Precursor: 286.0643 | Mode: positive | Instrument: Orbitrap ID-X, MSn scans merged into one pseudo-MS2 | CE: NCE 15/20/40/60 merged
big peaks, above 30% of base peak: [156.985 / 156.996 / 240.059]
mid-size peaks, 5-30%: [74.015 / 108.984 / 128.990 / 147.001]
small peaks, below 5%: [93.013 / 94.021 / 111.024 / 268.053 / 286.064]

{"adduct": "[M+H]+", "formula": "C13H13ClFNO3", "fragments": "240.059 C12H12ClFNO+; 156.985 C7H3ClFO+; 108.984 C6H2Cl+", "smiles": "O=C(NC1(C(=O)O)CCCC1)c1cccc(F)c1Cl"}
